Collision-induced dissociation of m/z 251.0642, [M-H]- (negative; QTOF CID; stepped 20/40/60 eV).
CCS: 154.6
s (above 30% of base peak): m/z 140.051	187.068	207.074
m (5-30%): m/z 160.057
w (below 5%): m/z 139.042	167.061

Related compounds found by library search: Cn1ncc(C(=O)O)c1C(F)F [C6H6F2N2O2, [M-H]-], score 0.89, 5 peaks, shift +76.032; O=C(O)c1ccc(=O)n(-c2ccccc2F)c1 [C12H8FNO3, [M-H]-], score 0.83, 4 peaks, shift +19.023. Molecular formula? C12H10F2N2O2. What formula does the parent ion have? C12H9F2N2O2-. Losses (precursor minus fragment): CO2 (carbon dioxide) to 207.074. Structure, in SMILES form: Cc1ccccc1-n1ncc(C(=O)O)c1C(F)F.
